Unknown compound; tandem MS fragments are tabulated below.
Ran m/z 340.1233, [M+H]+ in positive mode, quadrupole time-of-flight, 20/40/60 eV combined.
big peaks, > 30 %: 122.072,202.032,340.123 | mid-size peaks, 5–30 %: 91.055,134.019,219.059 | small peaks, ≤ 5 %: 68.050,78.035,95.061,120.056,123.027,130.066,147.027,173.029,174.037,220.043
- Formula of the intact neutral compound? C17H17N5OS
- Propose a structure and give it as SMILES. O=C(NC1CCCn2ncnc21)c1csc(Cc2ccccc2)n1
- Name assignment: 2-benzyl-N-{5H,6H,7H,8H-[1,2,4]triazolo[1,5-a]pyridin-8-yl}-1,3-thiazole-4-carboxamide
